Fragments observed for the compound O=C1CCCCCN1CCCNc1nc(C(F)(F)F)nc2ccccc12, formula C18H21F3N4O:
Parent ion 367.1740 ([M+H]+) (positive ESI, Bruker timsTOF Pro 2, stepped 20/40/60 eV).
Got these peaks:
98.0968	567	C6H12N+
126.0920	419	C7H12NO+
154.1235	879	C9H16NO+
254.0902	23	C12H11F3N3+
367.1752	999	C18H22F3N4O+
CCS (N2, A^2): 184.0
